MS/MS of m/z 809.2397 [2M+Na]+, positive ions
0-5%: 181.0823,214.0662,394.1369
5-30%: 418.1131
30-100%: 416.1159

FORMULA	C20H19N5O2S
GROUPS	amide, benzene ring, thiophene, pyrazole
SMILES	CC(C)c1nn(C)c2sc(C(=O)Nc3cccc(Oc4cccnn4)c3)cc12
INSTRUMENT	Bruker timsTOF Pro 2
COLLISION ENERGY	60 eV
CCS	277.7
